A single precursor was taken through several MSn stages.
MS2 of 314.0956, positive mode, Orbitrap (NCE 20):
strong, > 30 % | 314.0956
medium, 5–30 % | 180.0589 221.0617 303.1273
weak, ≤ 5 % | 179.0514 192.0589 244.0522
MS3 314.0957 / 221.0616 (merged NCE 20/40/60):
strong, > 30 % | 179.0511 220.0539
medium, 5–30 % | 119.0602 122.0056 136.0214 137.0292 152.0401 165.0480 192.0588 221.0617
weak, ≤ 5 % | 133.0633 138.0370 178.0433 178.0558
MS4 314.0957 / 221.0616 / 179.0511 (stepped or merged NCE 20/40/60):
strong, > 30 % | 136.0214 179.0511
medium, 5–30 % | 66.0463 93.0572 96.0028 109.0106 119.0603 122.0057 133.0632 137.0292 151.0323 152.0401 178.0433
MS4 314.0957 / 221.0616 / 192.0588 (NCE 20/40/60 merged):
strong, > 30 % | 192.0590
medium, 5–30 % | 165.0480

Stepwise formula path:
C16H16N3O2S+, minus C6H5O gives C10H11N3OS+, minus C2H2O gives C8H9N3S+
C16H16N3O2S+, minus C6H5O gives C10H11N3OS+, minus CHO gives C9H10N3S+
How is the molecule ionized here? [M+H]+. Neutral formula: C16H15N3O2S. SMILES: Cc1cc(C)c2sc(NC(=O)COc3ccccc3)nc2n1.
